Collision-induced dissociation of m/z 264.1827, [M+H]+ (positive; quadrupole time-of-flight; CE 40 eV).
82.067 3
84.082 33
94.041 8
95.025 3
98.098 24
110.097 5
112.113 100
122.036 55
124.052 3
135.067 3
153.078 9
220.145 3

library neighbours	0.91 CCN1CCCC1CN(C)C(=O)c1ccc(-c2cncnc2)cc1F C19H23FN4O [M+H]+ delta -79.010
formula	C13H21N5O
smiles	CCN1CCCC1CN(C)C(=O)c1cncnc1N
